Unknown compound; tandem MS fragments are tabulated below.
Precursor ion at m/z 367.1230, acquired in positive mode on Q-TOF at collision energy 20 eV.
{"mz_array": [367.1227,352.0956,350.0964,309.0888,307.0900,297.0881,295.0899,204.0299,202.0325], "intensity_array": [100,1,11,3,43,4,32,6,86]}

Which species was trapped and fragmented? [M+H]+. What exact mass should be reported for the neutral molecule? 366.1150. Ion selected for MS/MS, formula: C19H19N4O2S+. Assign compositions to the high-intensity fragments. 350.0964 C19H16N3O2S+; 307.0900 C18H15N2OS+; 295.0899 C17H15N2OS+; 202.0325 C11H8NOS+. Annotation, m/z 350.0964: C19H16N3O2S+. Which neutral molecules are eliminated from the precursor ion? H3N (ammonia) to 350.0964. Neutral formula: C19H18N4O2S. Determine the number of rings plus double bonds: 13. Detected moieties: amide, urea, benzene ring, pyridine, thiophene. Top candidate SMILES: NC(=O)NCc1ccc(NC(=O)c2ccc(-c3cccs3)nc2C)cc1. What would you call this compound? N-{4-[(carbamoylamino)methyl]phenyl}-2-methyl-6-(thiophen-2-yl)pyridine-3-carboxamide.
